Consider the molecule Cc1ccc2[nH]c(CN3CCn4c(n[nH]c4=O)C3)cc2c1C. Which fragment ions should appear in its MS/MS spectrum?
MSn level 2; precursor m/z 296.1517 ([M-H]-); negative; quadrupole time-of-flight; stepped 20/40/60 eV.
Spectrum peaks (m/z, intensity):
strong (>30%): 139.062 [C5H7N4O-] 158.097 [C11H12N-] 296.152 [C16H18N5O-]
medium (5-30%): 97.028 [C3H3N3O-] 137.046 [C5H5N4O-] 157.089 [C11H11N-]
weak (<5%): 143.073 [C10H9N-] 156.081 [C11H10N-] 199.125 [C13H15N2-]
